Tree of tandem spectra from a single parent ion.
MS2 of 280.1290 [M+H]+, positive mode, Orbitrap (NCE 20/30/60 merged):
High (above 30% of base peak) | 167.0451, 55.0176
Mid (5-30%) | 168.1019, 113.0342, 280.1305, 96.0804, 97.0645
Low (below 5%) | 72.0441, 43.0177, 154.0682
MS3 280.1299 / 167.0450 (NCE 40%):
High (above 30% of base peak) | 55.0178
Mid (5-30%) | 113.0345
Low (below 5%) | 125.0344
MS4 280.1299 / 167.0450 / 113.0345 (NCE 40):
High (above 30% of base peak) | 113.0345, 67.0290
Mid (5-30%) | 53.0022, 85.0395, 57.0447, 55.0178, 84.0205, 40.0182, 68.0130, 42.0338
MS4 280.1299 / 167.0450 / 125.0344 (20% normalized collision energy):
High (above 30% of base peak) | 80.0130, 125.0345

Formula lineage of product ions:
C13H18N3O4+, minus C6H11NO gives C7H7N2O3+, minus C3H2O gives C4H5N2O2+
C13H18N3O4+, minus C6H11NO gives C7H7N2O3+, minus C2H2O gives C5H5N2O2+
1. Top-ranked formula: C13H17N3O4
2. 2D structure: O=C(CCn1[nH]c(=O)ccc1=O)N1CCC2CC2(O)C1
